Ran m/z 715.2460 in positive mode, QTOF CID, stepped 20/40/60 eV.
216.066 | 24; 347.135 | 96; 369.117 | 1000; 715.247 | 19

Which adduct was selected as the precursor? [2M+Na]+. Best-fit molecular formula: C16H18N4O5. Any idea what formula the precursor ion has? C32H36N8NaO10+. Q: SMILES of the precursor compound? Cc1c(C(=O)OCC(=O)N(C)C)nnn1-c1ccc2c(c1)OCCO2. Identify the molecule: (dimethylcarbamoyl)methyl 1-(2,3-dihydro-1,4-benzodioxin-6-yl)-5-methyl-1H-1,2,3-triazole-4-carboxylate.
